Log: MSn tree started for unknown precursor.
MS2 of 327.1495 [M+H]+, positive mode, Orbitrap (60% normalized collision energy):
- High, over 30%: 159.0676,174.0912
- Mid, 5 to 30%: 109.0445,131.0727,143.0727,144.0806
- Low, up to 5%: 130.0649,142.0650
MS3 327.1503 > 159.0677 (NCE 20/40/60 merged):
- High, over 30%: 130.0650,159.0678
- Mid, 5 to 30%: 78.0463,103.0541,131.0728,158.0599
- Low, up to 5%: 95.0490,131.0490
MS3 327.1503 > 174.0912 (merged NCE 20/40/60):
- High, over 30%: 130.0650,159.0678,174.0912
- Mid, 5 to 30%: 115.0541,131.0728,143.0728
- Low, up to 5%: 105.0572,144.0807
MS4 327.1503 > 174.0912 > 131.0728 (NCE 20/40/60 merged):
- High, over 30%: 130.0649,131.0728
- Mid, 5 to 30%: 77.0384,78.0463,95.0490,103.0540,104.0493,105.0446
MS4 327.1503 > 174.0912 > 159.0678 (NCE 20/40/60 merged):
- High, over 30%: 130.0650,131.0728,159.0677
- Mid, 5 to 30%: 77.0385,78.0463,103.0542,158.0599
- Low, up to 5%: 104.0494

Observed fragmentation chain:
C19H20FN2O2+ -(C9H11FNO)-> C10H9NO+
C19H20FN2O2+ -(C8H8FNO)-> C11H12NO+ -(C2H3O)-> C9H9N+
C19H20FN2O2+ -(C8H8FNO)-> C11H12NO+ -(CH3)-> C10H9NO+
{"formula": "C19H19FN2O2", "smiles": "c12cc(OC)ccc1[nH]cc2CCNC(=O)Cc1ccc(F)cc1"}
